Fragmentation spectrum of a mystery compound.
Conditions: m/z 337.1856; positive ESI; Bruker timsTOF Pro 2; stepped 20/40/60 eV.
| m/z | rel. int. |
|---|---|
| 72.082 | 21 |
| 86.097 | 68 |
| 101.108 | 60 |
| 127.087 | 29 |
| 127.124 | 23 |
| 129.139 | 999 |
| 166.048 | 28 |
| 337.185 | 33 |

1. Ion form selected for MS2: [M+H]+
2. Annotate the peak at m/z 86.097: C5H12N+
3. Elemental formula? C14H23F3N4O2
4. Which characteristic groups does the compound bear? lactam, tertiary amine, urea, trifluoromethyl
5. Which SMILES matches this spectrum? CCN1CCCN(C(=O)NC2CC(=O)N(CC(F)(F)F)C2)CC1
6. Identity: 4-ethyl-N-[5-oxo-1-(2,2,2-trifluoroethyl)pyrrolidin-3-yl]-1,4-diazepane-1-carboxamide
